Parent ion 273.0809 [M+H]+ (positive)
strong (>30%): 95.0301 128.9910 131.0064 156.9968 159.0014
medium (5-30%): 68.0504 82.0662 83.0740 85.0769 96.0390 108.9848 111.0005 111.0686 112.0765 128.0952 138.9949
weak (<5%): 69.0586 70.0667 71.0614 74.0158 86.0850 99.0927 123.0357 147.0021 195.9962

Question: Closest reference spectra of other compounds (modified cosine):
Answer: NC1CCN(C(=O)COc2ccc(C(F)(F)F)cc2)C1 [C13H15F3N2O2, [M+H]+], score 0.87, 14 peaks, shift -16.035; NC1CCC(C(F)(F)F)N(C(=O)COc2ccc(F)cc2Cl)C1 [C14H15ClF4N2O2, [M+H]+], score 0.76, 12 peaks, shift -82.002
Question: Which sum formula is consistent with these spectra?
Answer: C12H14ClFN2O2
Question: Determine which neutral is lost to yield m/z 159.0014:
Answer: C5H10N2O
Question: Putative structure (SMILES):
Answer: NC1CCN(C(=O)COc2ccc(F)c(Cl)c2)C1
Question: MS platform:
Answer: Bruker timsTOF Pro 2
Question: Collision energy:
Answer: 40 eV
